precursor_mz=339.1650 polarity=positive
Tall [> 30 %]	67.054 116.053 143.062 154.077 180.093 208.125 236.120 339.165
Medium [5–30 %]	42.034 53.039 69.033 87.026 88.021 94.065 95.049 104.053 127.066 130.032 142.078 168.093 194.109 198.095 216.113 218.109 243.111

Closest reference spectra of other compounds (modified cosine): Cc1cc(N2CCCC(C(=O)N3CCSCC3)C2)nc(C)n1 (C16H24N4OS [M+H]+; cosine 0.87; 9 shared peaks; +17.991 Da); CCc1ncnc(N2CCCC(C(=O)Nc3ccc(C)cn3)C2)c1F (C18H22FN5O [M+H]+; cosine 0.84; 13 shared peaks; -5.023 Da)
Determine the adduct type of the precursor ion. [M+H]+
Top-ranked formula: C16H23FN4OS
Structure, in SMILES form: CCc1ncnc(N2CCCC(C(=O)N3CCSCC3)C2)c1F
Instrument: Orbitrap ID-X
Collision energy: 60% (normalized)
